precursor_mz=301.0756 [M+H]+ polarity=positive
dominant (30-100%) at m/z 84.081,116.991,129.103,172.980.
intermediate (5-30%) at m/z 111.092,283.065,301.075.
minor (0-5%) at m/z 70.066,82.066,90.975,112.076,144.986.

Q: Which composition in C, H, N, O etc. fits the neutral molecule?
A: C13H14ClFN2O3
Q: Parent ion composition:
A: C13H15ClFN2O3+
Q: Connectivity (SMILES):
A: CN1CCCC(NC(=O)c2cc(F)cc(Cl)c2O)C1=O
Q: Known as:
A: 3-chloro-5-fluoro-2-hydroxy-N-(1-methyl-2-oxopiperidin-3-yl)benzamide
Q: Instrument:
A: Bruker timsTOF Pro 2
Q: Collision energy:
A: stepped 20/40/60 eV
Q: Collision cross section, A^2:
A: 162.8
